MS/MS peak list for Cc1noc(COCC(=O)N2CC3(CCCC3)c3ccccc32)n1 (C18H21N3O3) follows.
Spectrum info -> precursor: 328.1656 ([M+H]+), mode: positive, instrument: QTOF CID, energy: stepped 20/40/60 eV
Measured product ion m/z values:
+++ [> 30 %]:
97.040 / 127.051 / 130.066 / 155.045 / 186.128 / 328.166
++ [5–30 %]:
106.066 / 118.066
